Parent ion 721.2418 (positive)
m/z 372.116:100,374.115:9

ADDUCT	[2M+Na]+
FORMULA	C17H20FN3O2S
INSTRUMENT	Bruker timsTOF Pro 2
COLLISION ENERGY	20/40/60 eV combined
CCS	255.7
